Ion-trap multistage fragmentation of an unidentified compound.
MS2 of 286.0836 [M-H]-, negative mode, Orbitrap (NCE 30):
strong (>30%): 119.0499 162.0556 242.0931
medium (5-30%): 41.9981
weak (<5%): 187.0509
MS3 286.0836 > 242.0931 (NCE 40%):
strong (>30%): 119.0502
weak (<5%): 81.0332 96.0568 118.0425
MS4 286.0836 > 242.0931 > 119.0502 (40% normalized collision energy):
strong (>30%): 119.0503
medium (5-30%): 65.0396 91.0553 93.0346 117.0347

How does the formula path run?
C14H12N3O4- -(CO2)-> C13H12N3O2- -(C5H5N3O)-> C8H7O-
Formula	C14H13N3O4
Smiles	O=C(O)Cn1ccc(NC(=O)c2ccc3c(c2)CCO3)n1
